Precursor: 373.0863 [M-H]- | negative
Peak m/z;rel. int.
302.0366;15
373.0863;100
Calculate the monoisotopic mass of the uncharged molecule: 374.0946. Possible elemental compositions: C11H13ClF2N10O (+1.4 ppm), C13H21F2O8P (-1.7 ppm), C18H16ClFN4O2 (-2.7 ppm), C23H15FO4 (-5.0 ppm); 78 CHNOPSFCl formulas within 5 ppm. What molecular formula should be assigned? C18H16ClFN4O2. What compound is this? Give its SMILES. Nc1cc2c(Nc3ccc(F)c(Cl)c3)ncnc2cc1OC1CCOC1. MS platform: Orbitrap ID-X. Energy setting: NCE 20.
